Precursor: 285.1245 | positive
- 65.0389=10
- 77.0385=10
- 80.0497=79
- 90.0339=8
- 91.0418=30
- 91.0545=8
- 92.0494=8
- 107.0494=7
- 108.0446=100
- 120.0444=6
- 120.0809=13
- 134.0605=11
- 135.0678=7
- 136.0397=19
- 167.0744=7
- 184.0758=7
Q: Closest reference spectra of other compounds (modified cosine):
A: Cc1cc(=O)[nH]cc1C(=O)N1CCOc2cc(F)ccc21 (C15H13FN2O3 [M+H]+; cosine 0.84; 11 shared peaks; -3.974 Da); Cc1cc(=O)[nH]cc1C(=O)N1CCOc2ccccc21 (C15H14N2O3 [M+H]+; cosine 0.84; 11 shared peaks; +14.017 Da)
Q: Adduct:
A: [M+H]+
Q: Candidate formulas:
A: C16H16N2O3 (+4.0 ppm), C11H22FO5P (-5.9 ppm), C12H20F3O2P (+6.8 ppm), C11H25ClN2S2 (+8.6 ppm), C13H17F5O (-9.6 ppm); 31 CHNOPSFCl formulas within 10 ppm
Q: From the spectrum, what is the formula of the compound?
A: C16H16N2O3
Q: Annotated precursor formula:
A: C16H17N2O3+
Q: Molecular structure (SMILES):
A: Cc1ccc2c(c1)OCCN2C(=O)c1c[nH]c(=O)cc1C
Q: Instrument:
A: Bruker timsTOF Pro 2
Q: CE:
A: 60 eV
Q: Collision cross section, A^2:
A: 167.3
